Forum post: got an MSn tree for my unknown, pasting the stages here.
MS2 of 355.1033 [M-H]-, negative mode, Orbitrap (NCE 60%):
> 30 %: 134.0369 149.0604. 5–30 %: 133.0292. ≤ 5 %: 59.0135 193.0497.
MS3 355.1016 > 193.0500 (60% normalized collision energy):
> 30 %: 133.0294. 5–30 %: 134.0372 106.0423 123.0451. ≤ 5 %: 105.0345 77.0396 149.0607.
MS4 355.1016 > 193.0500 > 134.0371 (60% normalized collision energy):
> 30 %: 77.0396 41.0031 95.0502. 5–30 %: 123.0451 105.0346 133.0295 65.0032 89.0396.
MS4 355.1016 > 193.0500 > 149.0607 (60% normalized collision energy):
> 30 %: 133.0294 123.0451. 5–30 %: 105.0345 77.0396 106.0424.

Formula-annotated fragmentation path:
C16H19O9- -(C6H10O5)-> C10H9O4- -(C2H3O2)-> C8H6O2-
C16H19O9- -(C6H10O5)-> C10H9O4- -(CO2)-> C9H9O2-
Elemental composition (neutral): C16H20O9. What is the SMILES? C1(O)C(O)C(CO)OC(Oc2cc(OC)ccc2C=CC(=O)O)C1O.
